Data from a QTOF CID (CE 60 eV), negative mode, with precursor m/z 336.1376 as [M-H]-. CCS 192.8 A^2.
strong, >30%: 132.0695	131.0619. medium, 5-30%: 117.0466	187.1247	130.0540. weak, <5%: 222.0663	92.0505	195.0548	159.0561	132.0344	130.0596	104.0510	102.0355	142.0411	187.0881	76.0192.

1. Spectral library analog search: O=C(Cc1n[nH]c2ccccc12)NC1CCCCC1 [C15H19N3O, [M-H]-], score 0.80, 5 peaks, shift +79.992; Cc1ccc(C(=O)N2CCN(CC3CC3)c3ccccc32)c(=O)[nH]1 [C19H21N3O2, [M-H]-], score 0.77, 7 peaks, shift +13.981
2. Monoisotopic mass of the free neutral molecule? 337.1426
3. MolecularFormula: C19H19N3O3
4. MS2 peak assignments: 132.0695 C8H8N2-; 131.0619 C8H7N2-; 117.0466 C7H5N2-
5. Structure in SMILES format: O=C(O)c1ccc(C(=O)N2CCN(CC3CC3)c3ccccc32)nc1
